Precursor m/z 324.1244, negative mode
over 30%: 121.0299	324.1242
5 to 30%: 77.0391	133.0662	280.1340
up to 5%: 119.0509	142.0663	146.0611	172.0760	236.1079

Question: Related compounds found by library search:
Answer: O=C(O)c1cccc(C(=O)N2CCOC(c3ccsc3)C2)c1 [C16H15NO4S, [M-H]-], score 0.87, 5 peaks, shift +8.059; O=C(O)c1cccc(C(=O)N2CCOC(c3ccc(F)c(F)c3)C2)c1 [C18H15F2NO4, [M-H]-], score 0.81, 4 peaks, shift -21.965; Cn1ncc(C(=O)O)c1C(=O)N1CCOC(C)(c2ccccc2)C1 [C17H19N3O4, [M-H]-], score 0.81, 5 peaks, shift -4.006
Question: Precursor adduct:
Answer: [M-H]-
Question: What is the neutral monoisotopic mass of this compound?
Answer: 325.1314
Question: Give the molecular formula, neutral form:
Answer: C19H19NO4
Question: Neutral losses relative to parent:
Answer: CO2 (carbon dioxide) to 280.1340
Question: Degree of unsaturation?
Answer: 11
Question: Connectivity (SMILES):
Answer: CC1(c2ccccc2)CN(C(=O)c2cccc(C(=O)O)c2)CCO1
Question: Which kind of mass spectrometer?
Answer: Bruker timsTOF Pro 2
Question: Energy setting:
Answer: stepped 20/40/60 eV
Question: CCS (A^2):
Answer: 191.2
